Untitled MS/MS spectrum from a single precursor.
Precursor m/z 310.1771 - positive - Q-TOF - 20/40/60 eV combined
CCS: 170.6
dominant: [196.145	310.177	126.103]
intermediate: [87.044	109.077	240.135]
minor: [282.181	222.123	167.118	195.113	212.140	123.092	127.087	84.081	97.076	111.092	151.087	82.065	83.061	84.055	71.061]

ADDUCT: [M+H]+
FORMULA: C15H23N3O4
SMILES: CC(C)c1nc(C2CCCN(C(=O)C3COCCO3)C2)no1
NAME: 1-(1,4-dioxane-2-carbonyl)-3-[5-(propan-2-yl)-1,2,4-oxadiazol-3-yl]piperidine
